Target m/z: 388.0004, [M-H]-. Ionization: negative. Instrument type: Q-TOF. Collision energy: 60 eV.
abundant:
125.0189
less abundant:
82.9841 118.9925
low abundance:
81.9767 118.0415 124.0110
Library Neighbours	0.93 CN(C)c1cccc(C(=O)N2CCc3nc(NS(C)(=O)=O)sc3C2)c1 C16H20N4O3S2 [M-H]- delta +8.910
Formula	C14H13ClFN3O3S2
Smiles	CS(=O)(=O)Nc1nc2c(s1)CN(C(=O)c1ccc(F)c(Cl)c1)CC2
Name	N-[5-(3-chloro-4-fluorobenzoyl)-4H,5H,6H,7H-[1,3]thiazolo[5,4-c]pyridin-2-yl]methanesulfonamide
